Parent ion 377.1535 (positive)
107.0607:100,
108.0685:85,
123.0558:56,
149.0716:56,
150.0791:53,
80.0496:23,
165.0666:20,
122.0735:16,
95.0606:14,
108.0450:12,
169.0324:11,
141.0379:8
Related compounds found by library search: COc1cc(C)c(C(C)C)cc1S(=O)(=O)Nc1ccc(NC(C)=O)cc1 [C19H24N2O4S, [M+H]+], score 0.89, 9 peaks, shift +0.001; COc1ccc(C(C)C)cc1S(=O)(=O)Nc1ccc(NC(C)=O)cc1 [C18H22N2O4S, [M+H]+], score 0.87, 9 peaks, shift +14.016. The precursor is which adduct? [M+H]+. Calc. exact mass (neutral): 376.1457. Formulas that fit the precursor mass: C15H27ClF2O6 (-0.5 ppm), C13H30Cl2N4O2S (-1.1 ppm), C19H24N2O4S (+1.4 ppm), C14H19F3N6O3 (-2.3 ppm), C16H26Cl2N4O2 (+7.8 ppm); 108 CHNOPSFCl formulas within 10 ppm. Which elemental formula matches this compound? C19H24N2O4S. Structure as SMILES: CCCOc1cc(C)c(C)cc1S(=O)(=O)Nc1ccc(NC(C)=O)cc1. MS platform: Bruker timsTOF Pro 2. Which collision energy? 40 eV. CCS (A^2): 192.8.
